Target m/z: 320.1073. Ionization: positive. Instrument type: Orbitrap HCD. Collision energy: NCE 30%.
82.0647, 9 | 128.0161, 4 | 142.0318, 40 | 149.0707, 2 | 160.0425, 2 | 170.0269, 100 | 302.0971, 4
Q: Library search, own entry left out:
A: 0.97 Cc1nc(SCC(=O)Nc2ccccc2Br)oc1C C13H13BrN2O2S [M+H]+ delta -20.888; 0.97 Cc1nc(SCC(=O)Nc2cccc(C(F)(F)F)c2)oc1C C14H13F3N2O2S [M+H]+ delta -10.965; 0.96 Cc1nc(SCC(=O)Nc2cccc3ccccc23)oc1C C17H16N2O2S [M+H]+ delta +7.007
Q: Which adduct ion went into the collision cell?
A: [M+H]+
Q: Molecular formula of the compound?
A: C15H17N3O3S
Q: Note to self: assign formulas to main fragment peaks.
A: 170.0269 C7H8NO2S+; 142.0318 C6H8NOS+; 128.0161 C5H6NOS+
Q: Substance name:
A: N-[4-(acetylamino)phenyl]-2-[(4,5-dimethyl-1,3-oxazol-2-yl)sulfanyl]acetamide
Q: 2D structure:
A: CC(=O)Nc1ccc(NC(=O)CSc2nc(C)c(C)o2)cc1
